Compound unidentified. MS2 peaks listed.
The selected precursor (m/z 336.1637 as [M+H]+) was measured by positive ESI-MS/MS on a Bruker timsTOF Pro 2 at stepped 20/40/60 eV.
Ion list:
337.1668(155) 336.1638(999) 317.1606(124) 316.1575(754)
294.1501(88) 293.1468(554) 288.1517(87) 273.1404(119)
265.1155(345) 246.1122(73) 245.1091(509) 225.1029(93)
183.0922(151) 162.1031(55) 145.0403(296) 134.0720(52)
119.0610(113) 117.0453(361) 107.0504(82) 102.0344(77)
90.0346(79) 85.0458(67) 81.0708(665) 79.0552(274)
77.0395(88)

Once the [M+H]+ adduct is accounted for, M = 336.1637 - 1.0073 = 335.1564 Da.
Accurate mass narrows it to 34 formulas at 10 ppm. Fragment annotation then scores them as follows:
C18H23ClFN3 -0.1 ppm, 85%
C16H19F2N5O +2.0 ppm, 89%
C19H18FN5 +5.4 ppm, 76%
Preferred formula C16H19F2N5O -- +2.0 ppm, RDBE 9, strongest fragment support.
Formulas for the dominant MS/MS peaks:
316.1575 C16H19FN5O+, loss of hydrogen fluoride (FH)
107.0504 C7H7O+, loss of C9H13F2N5
102.0344 C4H5FNO+, loss of C12H15FN4
85.0458 C5H6F+, loss of C11H14FN5O
81.0708 C6H9+, loss of C10H11F2N5O
Result: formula C16H19F2N5O, SMILES CCn1nnnc1-c1cccc(NC(=O)CC2CCCC2(F)F)c1
